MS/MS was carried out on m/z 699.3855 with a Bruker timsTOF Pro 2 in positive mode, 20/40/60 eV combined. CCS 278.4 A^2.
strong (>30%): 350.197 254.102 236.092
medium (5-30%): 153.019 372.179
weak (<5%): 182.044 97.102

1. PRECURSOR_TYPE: [2M+H]+
2. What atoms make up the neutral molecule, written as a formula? C19H27NO5
3. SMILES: Cc1cc(C(=O)N2CCC(OC3CCC(C)CC3)CC2)oc1C(=O)O
